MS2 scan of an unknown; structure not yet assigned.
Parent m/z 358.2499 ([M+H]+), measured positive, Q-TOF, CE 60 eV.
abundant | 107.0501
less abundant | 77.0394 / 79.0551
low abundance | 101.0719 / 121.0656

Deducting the [M+H]+ adduct from the precursor gives 358.2499 - 1.0073 = 357.2426 Da.
Elemental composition C21H31N3O2 (+2.8 ppm, RDBE 8), picked from 21 formulas within 10 ppm.
Assign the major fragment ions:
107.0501 C7H7O+, loss of C14H25N3O
79.0551 C6H7+, loss of C15H25N3O2
77.0394 C6H5+, loss of C15H27N3O2; phenyl
Pieces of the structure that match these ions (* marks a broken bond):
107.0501 *Cc1ccccc1O*
79.0551 *c1ccccc1*
77.0394 *c1ccccc1*
Result: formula C21H31N3O2, SMILES O=C1NCCCN1C1CCN(Cc2ccccc2OC2CCCC2)CC1
